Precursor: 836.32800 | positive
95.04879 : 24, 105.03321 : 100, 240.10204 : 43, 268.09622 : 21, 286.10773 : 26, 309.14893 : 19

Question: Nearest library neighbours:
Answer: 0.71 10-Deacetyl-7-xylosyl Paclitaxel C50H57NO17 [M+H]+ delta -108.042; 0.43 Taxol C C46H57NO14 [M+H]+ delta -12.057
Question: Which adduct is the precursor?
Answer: [M+H-H2O]+
Question: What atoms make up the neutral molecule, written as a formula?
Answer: C47H51NO14
Question: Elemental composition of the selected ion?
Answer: C47H50NO13+
Question: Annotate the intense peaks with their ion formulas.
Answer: 286.10773 C16H16NO4+; 240.10204 C15H14NO2+; 105.03321 C7H5O+
Question: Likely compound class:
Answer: Prenol lipids / Diterpenoids
Question: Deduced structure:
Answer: CC(=O)OC1C(=O)C2(C)C(O)CC3OCC3(OC(C)=O)C2C(OC(=O)c2ccccc2)C2(O)CC(OC(=O)C(O)C(NC(=O)c3ccccc3)c3ccccc3)C(C)=C1C2(C)C
Question: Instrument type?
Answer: Orbitrap ID-X
Question: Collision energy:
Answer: stepped or merged NCE 15/20/60
